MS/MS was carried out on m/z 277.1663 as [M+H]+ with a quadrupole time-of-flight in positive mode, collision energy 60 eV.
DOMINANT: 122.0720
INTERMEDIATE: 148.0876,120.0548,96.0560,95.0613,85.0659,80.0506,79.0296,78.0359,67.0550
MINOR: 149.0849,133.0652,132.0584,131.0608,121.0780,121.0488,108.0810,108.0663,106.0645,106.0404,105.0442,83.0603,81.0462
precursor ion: C14H21N4O2+
fragments: 122.0720 C6H8N3+; 95.0613 C5H7N2+; 85.0659 C5H9O+; 80.0506 C5H6N+; 79.0296 C4H3N2+
formula: C14H20N4O2
smiles: O=C(C1CCCCO1)N1CCN(c2ncccn2)CC1
